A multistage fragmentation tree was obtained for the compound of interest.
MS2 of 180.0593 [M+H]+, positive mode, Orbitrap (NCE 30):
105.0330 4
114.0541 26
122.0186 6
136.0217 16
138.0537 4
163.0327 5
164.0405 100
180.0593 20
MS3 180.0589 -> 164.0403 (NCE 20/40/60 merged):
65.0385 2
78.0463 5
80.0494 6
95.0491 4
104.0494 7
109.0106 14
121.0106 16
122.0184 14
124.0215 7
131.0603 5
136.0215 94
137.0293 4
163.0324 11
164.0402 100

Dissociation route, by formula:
C8H10N3S+ -(H2N)-> C8H8N2S+
Formula: C8H9N3S
Smiles: Cn1c(=NN)sc2ccccc21
Name: Besthorn's hydrazone
